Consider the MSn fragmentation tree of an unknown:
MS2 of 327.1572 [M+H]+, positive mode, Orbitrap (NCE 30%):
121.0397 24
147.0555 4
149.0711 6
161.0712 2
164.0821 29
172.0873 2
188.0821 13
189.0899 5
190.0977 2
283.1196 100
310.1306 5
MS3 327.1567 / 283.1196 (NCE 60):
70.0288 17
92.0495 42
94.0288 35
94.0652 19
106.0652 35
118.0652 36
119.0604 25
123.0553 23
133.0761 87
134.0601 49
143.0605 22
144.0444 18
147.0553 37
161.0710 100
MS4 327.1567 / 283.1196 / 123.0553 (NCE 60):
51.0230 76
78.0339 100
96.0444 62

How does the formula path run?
C16H19N6O2+, minus CH4N2 gives C15H15N4O2+, minus C9H8N2O gives C6H7N2O+
formula: C16H18N6O2
smiles: Cc1ncncc1C(=O)N1CCN(c2ncccc2C(N)=O)CC1
